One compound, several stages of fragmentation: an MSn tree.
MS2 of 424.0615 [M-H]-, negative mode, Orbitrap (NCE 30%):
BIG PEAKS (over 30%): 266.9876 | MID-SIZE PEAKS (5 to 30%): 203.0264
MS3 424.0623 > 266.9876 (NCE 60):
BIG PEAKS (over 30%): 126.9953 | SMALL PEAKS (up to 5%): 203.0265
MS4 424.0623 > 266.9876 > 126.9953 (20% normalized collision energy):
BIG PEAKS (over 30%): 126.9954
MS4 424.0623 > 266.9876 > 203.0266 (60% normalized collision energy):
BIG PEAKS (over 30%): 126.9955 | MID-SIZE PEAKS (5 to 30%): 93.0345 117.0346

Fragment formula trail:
C19H19ClNO6S- -(C7H11NO3)-> C12H8ClO3S- -(C6H4O2S)-> C6H4ClO-
C19H19ClNO6S- -(C7H11NO3)-> C12H8ClO3S- -(O2S)-> C12H8ClO-
FORMULA	C19H20ClNO6S
SMILES	O=C(NO)C1(CS(=O)(=O)c2ccc(Oc3ccc(Cl)cc3)cc2)CCOCC1
